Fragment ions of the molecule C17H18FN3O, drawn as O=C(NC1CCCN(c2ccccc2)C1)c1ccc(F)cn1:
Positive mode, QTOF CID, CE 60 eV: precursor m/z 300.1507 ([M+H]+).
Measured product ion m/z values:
77.0397 86
96.0254 47 C5H3FN+
104.0504 100
118.0659 56
130.0660 66
132.0815 52
158.0974 40
160.1129 29
